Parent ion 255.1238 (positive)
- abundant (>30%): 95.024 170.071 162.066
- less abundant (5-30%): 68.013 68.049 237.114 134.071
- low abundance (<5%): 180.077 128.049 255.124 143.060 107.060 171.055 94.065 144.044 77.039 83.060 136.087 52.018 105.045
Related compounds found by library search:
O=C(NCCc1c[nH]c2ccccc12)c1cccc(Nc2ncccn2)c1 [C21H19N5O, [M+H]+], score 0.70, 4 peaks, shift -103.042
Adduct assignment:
[M+H]+
neutral_monoisotopic_mass:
254.1168
Formula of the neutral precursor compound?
C14H14N4O
Fragment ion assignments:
237.114 C14H13N4+, 170.071 C10H8N3+, 162.066 C8H8N3O+, 134.071 C7H8N3+
Neutral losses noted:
H2O (water) to 237.114
Best-matching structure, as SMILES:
n1cc(C(=O)Nc2ccccc2)c(N)nc1C1CC1
Instrument:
Orbitrap ID-X
Which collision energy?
NCE 45
